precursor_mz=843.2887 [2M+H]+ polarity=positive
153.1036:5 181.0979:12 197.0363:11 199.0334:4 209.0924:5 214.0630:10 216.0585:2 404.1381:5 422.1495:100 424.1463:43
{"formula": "C20H24ClN3O5", "smiles": "O=C(CN1C(=O)NC2(CCCCC2)C1=O)NCCc1cc(Cl)c2c(c1)OCCO2", "instrument": "Bruker timsTOF Pro 2", "collision_energy": "stepped 20/40/60 eV", "ccs": "269.7"}
